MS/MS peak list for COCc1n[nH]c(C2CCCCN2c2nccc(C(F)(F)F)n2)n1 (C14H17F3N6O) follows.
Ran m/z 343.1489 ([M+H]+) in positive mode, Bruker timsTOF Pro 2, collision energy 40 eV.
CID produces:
230.091 100
202.060 20
176.044 18
216.075 12
242.091 11
148.088 4
82.040 2
Collision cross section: 172.9
